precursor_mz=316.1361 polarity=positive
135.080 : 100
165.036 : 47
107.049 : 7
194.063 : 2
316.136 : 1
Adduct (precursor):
[M+H]+
Possible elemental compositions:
C18H21NO2S (-1.5 ppm), C9H23FN5O2PS (-1.9 ppm), C16H15F2N5 (-2.3 ppm), C13H21F4NOS (+2.6 ppm), C11H21N7S2 (-3.7 ppm); 19 CHNOPSFCl formulas within 5 ppm
Suggest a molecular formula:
C18H21NO2S
Structure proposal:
CCOc1ccc(CNC(=O)c2cc3c(s2)CCCC3)cc1
MS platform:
Orbitrap ID-X
Which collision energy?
NCE 20
